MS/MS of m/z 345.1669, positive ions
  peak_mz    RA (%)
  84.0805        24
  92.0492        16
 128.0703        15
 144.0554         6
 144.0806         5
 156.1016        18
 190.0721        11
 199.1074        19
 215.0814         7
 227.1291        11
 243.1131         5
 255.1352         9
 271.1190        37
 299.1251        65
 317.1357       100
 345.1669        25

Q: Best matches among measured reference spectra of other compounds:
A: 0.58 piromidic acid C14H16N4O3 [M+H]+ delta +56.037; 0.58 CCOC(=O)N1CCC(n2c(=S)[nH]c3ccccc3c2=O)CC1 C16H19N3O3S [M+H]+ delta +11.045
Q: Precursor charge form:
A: [M+H]+
Q: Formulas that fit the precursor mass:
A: C16H20N6O3 (-0.2 ppm), C21H22F2O2 (+2.4 ppm), C9H26ClN8O2P (-2.5 ppm), C21H25FOS (-4.0 ppm); 31 CHNOPSFCl formulas within 5 ppm
Q: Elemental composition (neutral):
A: C16H20N6O3
Q: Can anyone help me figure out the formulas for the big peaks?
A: 317.1357 C14H17N6O3+; 299.1251 C14H15N6O2+; 84.0805 C5H10N+
Q: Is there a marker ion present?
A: 84.0805 = tetrahydropyridinium (piperidine type)
Q: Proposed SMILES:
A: CCOC(=O)N1CCC(NC(=O)c2nnn(-c3ccccc3)n2)CC1
Q: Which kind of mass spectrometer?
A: Orbitrap ID-X
Q: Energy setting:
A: NCE 15%
